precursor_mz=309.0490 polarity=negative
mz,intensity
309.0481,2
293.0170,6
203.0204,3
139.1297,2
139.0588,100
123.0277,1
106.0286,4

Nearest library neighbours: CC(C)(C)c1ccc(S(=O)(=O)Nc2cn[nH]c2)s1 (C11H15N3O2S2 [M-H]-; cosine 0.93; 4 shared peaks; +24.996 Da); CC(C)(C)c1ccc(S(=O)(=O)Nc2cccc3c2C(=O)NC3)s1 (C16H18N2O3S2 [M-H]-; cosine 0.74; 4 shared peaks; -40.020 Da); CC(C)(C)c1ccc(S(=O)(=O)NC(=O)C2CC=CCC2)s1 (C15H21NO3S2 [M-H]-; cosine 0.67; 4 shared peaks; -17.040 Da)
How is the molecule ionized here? [M-H]-
Which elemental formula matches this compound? C12H14N4O2S2
Ion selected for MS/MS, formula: C12H13N4O2S2-
Assigned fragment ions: 293.0170 C11H9N4O2S2-, 203.0204 C8H11O2S2-, 139.0588 C8H11S-
What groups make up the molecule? nitrile, sulfonamide, thiophene, pyrazole
Tentative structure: CC(C)(C)c1ccc(S(=O)(=O)Nc2[nH]ncc2C#N)s1
MS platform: Bruker timsTOF Pro 2
Collision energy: 40 eV
Collision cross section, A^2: 170.5
